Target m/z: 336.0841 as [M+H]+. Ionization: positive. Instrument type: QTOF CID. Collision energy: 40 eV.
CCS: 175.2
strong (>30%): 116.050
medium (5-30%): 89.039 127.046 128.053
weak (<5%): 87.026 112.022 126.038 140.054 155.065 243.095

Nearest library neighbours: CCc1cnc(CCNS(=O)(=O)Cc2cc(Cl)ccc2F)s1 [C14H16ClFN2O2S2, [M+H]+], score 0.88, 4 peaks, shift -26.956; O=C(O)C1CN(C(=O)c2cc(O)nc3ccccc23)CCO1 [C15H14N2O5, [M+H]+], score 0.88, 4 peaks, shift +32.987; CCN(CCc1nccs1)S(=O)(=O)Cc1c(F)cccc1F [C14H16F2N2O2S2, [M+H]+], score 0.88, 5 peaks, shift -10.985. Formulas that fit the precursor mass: C15H17N3O2S2 (+1.8 ppm), C19H13NO5 (-7.6 ppm), C10H15F2N7S2 (-9.0 ppm); 87 CHNOPSFCl formulas within 10 ppm. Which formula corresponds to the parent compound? C15H17N3O2S2. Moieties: nitrile, sulfonamide, benzene ring, thiazole. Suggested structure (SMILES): CCc1cnc(CCNS(=O)(=O)Cc2cccc(C#N)c2)s1.
